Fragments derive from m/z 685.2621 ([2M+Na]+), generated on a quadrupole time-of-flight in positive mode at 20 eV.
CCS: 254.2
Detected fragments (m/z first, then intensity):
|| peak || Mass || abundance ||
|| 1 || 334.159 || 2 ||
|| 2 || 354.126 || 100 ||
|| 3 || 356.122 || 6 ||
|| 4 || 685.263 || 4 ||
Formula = C17H21N3O2S
Precursor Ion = C34H42N6NaO4S2+
